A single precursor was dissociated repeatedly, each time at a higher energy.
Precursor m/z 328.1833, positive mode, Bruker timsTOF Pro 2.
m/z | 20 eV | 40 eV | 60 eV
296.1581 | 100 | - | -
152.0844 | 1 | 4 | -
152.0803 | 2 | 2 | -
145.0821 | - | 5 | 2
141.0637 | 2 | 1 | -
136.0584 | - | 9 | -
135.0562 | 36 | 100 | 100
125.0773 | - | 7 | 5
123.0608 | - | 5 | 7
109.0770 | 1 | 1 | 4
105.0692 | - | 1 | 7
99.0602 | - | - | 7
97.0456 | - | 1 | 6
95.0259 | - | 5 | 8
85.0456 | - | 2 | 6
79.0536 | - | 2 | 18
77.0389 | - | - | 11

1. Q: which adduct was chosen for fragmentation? [M+H]+
2. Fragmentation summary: 296.1581 C15H20F2N3O+; 79.0536 C6H7+
3. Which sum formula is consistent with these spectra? C16H23F2N3O2
4. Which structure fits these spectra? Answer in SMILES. COC1(CNC(=O)c2cnn(C3CC3)c2)CCC(C(F)F)CC1
5. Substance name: 1-cyclopropyl-N-{[4-(difluoromethyl)-1-methoxycyclohexyl]methyl}-1H-pyrazole-4-carboxamide
